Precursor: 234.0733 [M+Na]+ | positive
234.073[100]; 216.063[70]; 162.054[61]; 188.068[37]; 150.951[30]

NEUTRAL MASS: 211.0845
FORMULA: C10H13NO4
FRAGMENTS: 216.063 C10H11NNaO3+, 188.068 C9H11NNaO2+, 162.054 C9H8NO2+
NEUTRAL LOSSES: H2O (water) to 216.063, CH2O2 (formic acid (or H2O + CO)) to 188.068
RDBE: 5
GROUPS: carboxylic acid, alcohol, pyridine
SMILES: n1(CC(C)(O)C(=O)O)ccc(C)cc1=O
INSTRUMENT: Orbitrap ID-X
COLLISION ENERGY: NCE 20%
